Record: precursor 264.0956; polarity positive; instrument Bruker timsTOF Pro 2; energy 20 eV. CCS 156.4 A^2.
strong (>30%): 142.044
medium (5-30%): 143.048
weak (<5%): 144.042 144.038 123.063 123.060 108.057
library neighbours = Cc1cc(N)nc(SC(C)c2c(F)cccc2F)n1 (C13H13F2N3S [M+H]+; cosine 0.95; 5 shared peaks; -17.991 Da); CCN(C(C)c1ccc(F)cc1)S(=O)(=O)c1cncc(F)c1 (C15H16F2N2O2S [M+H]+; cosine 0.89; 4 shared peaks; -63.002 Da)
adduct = [M+H]+
formula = C13H14FN3S
fragments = 142.044 C5H8N3S+
smiles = Cc1cc(N)nc(SC(C)c2ccc(F)cc2)n1
